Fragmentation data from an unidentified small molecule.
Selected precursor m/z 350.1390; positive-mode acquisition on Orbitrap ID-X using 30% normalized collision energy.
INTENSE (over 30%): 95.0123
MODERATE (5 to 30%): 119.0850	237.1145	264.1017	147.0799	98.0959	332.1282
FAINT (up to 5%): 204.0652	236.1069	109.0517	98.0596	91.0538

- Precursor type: [M+H]+
- Top-ranked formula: C21H19NO4
- Assigned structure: c1(C(=O)Nc2cccc(OC(C)C(=O)c3ccc(C)cc3)c2)ccco1
